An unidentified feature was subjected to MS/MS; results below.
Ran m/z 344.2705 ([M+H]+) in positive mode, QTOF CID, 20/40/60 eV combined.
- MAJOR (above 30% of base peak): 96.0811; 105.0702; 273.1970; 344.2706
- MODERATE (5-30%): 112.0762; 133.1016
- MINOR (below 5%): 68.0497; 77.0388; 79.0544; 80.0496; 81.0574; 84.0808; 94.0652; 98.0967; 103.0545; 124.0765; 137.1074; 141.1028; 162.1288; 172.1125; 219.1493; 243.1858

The [M+H]+ assignment implies a neutral mass of 344.2705 - 1.0073 = 343.2632 Da.
The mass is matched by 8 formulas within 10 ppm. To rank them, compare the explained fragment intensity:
C21H33N3O +2.5 ppm, 100%
C14H30FN9 +7.0 ppm, 63%
C18H34FN3O2 -0.8 ppm, 51%
C18H37N3OS -7.3 ppm, 50%
C19H38NO2P -2.3 ppm, 48%
m/z 124.0765: C7H10NO+ (C21H33N3O); unassigned (C14H30FN9).
Fragment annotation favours C21H33N3O, with a +2.5 ppm error and RDBE of 7.
Going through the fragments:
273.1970 C17H25N2O+, loss of pyrrolidine (C4H9N)
133.1016 C10H13+, loss of C11H21N3O
124.0765 C7H10NO+, loss of C14H24N2
112.0762 C6H10NO+, loss of C15H24N2
105.0702 C8H9+, loss of C13H25N3O
96.0811 C6H10N+, loss of C15H24N2O
84.0808 C5H10N+, loss of C16H24N2O; tetrahydropyridinium (piperidine type)
Cleaved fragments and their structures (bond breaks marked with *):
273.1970 *C1CCCN(CC(=O)NC(C)Cc2ccccc2C)C1
133.1016 *C(C)Cc1ccccc1C
124.0765 *C(=O)CN1CCCC(*)C1
105.0702 *Cc1ccccc1C
Taken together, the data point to N-[1-(2-methylphenyl)propan-2-yl]-2-[3-(pyrrolidin-1-yl)piperidin-1-yl]acetamide (C21H33N3O; Cc1ccccc1CC(C)NC(=O)CN1CCCC(N2CCCC2)C1).
